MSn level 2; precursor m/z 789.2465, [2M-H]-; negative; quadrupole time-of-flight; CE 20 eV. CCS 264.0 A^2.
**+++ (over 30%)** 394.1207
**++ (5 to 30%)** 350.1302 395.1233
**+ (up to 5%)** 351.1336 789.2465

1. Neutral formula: C21H18FN3O4
2. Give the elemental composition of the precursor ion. C42H35F2N6O8-
3. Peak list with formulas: 394.1207 C21H17FN3O4-
